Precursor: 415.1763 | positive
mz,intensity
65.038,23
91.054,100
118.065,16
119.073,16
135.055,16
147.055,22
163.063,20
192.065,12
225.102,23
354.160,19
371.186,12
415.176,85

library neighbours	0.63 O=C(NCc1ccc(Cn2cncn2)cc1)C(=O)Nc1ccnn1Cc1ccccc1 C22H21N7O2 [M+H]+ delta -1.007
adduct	[M+H]+
formula	C24H22N4O3
fragments	371.186 C23H23N4O+, 163.063 C9H9NO2+, 119.073 C8H9N+, 118.065 C8H8N+, 91.054 C7H7+
smiles	CC(NC(=O)OCc1ccccc1)c1ccc(C(=O)Nc2ccnc3[nH]ccc23)cc1
instrument	Orbitrap ID-X, MSn scans merged into one pseudo-MS2
collision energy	stepped or merged NCE 20/30/40/45/60
